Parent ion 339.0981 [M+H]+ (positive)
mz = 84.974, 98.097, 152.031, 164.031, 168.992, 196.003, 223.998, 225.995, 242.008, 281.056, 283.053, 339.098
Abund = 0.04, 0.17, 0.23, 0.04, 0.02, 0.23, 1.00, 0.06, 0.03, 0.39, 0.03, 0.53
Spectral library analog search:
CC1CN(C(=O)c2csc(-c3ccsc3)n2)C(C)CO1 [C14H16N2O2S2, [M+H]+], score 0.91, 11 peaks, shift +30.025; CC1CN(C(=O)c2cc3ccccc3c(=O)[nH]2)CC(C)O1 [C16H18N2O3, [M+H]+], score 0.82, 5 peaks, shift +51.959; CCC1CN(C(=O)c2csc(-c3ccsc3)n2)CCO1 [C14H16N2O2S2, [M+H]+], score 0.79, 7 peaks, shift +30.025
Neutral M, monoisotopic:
338.0901
Possible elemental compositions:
C17H20FO2PS (+0.8 ppm), C13H17F3N2O3S (-1.1 ppm), C16H16F2N2O2S (+2.3 ppm), C10H16ClF5N4O (-7.3 ppm); 96 CHNOPSFCl formulas within 10 ppm
Predicted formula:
C16H16F2N2O2S
Tentative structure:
C1(C)CN(C(=O)c2csc(-c3c(F)cccc3F)n2)CC(C)O1
Instrument:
Bruker timsTOF Pro 2
Which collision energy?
stepped 20/40/60 eV
CCS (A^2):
174.4
